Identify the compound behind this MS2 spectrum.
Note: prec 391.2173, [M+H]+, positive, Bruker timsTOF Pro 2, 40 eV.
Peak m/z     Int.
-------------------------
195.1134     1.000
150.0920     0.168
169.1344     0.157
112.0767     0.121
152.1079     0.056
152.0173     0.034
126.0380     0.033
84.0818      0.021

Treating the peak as [M+H]+ leaves a neutral of 391.2173 - 1.0073 = 390.2100 Da.
Taking C20H30N4O2S from the 70 candidates at 10 ppm (+2.8 ppm error, RDBE 8).
Fragment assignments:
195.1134 C10H15N2O2+, loss of C10H16N2S
169.1344 C9H17N2O+, loss of C11H14N2OS
152.1079 C9H14NO+, loss of C11H17N3OS
152.0173 C7H6NOS+, loss of C13H25N3O
150.0920 C9H12NO+, loss of C11H19N3OS
126.0380 C6H8NS+, loss of C14H23N3O2
112.0767 C6H10NO+, loss of C14H21N3OS
This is 2-(5-oxopyrrolidin-3-yl)-N-[2-(pyrrolidin-1-yl)-2-(thiophen-2-yl)ethyl]piperidine-1-carboxamide (C20H30N4O2S): O=C1CC(C2CCCCN2C(=O)NCC(c2cccs2)N2CCCC2)CN1
Stereo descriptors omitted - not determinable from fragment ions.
